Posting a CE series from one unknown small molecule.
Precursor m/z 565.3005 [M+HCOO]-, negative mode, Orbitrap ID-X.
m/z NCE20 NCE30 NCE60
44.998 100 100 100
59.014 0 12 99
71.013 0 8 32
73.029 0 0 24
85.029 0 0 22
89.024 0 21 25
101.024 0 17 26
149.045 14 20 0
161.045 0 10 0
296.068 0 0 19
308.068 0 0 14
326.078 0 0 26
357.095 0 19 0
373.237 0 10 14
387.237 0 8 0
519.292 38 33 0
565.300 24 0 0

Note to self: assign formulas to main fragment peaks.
373.237 C23H33O4-; 149.045 C5H9O5-; 101.024 C4H5O3-; 89.024 C3H5O3-; 85.029 C4H5O2-; 73.029 C3H5O2-; 71.013 C3H3O2-; 59.014 C2H3O2-
So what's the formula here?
C29H44O8
Compound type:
Lipids and lipid-like molecules > Steroids and steroid derivatives > Steroid lactones
Natural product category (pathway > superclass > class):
Terpenoids; Steroids; Cardenolides
Predicted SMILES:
CC1OC(OC2CCC3(C)C(CCC4C3CCC3(C)C(C5=CC(=O)OC5)CCC43O)C2)C(O)C(O)C1O
So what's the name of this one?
Evomonoside
